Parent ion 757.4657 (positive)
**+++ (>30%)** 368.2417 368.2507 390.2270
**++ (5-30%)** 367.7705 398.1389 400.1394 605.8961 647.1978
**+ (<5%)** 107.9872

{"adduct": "[2M+Na]+", "neutral_mass": "367.2372", "formula": "C21H29N5O", "rdbe": "10", "instrument": "Bruker timsTOF Pro 2", "collision_energy": "40 eV", "ccs": "268.6"}
